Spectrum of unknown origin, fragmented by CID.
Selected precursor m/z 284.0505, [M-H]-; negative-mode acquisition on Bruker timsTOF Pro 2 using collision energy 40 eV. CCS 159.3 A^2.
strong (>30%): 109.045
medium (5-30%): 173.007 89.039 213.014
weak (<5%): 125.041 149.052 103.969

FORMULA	C11H12FN3O3S
SMILES	c1(NS(=O)(=O)c2cccc(F)c2C)noc(CC)n1
NAME	N-(5-ethyl-1,2,4-oxadiazol-3-yl)-3-fluoro-2-methylbenzene-1-sulfonamide
